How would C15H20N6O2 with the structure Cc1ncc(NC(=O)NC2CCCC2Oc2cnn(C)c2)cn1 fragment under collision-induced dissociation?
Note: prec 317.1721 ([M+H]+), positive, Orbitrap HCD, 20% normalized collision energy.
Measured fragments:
Abundant (> 30 %): 317.172 [C15H21N6O2+] 182.129 [C9H16N3O+] 136.051 [C6H6N3O+] 110.071 [C5H8N3+] 84.081 [C5H10N+]. Less abundant (5–30 %): 276.146 208.108 [C10H14N3O2+] 165.102 [C9H13N2O+] 153.077 [C6H9N4O+] 99.055 [C4H7N2O+]. Low abundance (≤ 5 %): 300.146 [C15H18N5O2+] 219.124 [C11H15N4O+] 155.118 [C8H15N2O+] 67.054 [C5H7+].
